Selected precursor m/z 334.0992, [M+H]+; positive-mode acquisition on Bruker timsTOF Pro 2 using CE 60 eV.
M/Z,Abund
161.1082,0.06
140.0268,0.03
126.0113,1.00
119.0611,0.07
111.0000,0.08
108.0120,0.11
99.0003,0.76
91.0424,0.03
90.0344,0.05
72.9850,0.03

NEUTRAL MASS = 333.0914
FRAGMENTS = 161.1082 C10H13N2+, 140.0268 C7H7ClN+, 111.0000 C6H4Cl+, 108.0120 C2H6NO2S+, 90.0344 C6H4N+
FORMULA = C13H20ClN3O3S
RDBE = 5
GROUPS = amide, sulfonamide, benzene ring, aryl chloride
SMILES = CCCN(CC(=O)Nc1ccc(Cl)cc1)S(=O)(=O)N(C)C
